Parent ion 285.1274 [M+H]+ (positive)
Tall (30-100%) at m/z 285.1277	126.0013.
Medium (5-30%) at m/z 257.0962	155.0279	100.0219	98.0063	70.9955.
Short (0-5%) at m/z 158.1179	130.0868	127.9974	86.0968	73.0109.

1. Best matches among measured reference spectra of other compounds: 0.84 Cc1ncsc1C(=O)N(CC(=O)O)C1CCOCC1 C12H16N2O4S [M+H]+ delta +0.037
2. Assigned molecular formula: C13H20N2O3S
3. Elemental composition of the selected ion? C13H21N2O3S+
4. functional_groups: ester; amide; thiazole
5. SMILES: C(C(C)C)N(CC(=O)OCC)C(=O)c1scnc1C
6. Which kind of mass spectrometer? Bruker timsTOF Pro 2
7. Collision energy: stepped 20/40/60 eV
8. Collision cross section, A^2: 168.8
